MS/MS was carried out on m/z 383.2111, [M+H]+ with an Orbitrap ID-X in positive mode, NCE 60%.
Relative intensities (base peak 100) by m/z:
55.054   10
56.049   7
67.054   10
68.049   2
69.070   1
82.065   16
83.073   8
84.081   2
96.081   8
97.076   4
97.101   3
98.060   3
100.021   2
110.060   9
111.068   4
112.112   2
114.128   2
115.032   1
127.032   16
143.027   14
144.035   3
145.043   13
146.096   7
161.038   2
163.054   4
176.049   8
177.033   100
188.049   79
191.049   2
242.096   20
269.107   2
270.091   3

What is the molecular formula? C18H30N4O3S. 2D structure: CCn1cnc(S(=O)(=O)N2CCC(C(=O)NC3CCCCCC3)CC2)c1.
